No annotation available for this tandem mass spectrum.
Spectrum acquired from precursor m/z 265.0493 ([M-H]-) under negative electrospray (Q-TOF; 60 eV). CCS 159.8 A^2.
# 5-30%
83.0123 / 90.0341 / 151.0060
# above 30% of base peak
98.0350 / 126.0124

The [M-H]- assignment implies a neutral mass of 265.0493 + 1.0073 = 266.0566 Da.
Filtering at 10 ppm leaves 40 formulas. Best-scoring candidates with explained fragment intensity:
C9H7FN6O3 +0.8 ppm, 100%
C10H11N4O3P -1.1 ppm, 100%
C11H11ClN4O2 -1.8 ppm, 100%
C12H6N6O2 +5.1 ppm, 100%
Fragment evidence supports C11H11ClN4O2 and C12H6N6O2 equally; accepted formula C11H11ClN4O2 at -1.8 ppm with RDBE 8.
Sub-formulas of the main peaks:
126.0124 C6H5ClN-, loss of C5H5N3O2
98.0350 C3H4N3O-, loss of C8H6ClNO
90.0341 C6H4N-, loss of C5H6ClN3O2
Portions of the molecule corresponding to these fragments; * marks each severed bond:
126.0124 *Nc1cccc(Cl)c1
98.0350 *n1cnn(C)c1=O
90.0341 *Nc1cccc(*)c1
Answer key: N-(3-chlorophenyl)-2-(1-methyl-5-oxo-4,5-dihydro-1H-1,2,4-triazol-4-yl)acetamide (C11H11ClN4O2); SMILES Cn1ncn(CC(=O)Nc2cccc(Cl)c2)c1=O
